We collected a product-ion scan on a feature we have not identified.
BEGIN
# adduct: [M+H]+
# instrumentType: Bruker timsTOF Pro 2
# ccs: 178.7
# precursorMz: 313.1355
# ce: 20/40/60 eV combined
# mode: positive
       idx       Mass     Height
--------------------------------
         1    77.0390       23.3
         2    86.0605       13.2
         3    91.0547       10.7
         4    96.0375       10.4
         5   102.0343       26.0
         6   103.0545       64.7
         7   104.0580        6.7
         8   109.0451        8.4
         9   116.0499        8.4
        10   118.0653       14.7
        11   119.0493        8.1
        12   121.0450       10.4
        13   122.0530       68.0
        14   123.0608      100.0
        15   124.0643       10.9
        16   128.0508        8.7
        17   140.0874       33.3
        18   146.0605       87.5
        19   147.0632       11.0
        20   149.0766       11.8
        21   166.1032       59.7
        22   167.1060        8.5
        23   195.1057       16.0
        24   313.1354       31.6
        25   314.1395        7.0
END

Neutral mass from [M+H]+: 313.1355 - 1.0073 = 312.1282 Da.
Accurate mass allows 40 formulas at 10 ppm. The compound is C18H17FN2O2 (+2.6 ppm, 11 rings plus double bonds).
Subformula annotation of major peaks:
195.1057 C11H14FNO+, loss of C7H4NO
166.1032 C10H13FN+, loss of C8H5NO2
146.0605 C9H8NO+, loss of C9H10FNO
140.0874 C8H11FN+, loss of C10H7NO2
123.0608 C8H8F+, loss of C10H10N2O2
122.0530 C8H7F+, loss of C10H11N2O2
103.0545 C8H7+, loss of C10H11FN2O2
102.0343 C7H4N+, loss of C11H14FNO2
77.0390 C6H5+, loss of C12H13FN2O2; phenyl
Best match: CC(Oc1ccc(C#N)cc1)C(=O)NCCc1cccc(F)c1 [C18H17FN2O2]
